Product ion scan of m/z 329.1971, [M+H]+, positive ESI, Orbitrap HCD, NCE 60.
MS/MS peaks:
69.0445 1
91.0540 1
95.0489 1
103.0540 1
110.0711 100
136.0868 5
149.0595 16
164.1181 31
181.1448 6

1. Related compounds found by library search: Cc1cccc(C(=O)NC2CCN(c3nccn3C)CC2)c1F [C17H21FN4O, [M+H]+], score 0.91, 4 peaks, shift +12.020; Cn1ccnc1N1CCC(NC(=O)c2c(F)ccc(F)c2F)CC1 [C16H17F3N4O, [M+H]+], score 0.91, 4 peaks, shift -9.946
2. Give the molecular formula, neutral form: C18H24N4O2
3. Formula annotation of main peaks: 164.1181 C9H14N3+; 149.0595 C9H9O2+; 110.0711 C5H8N3+
4. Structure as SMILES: CCc1ccc(O)c(C(=O)NC2CCN(c3nccn3C)CC2)c1
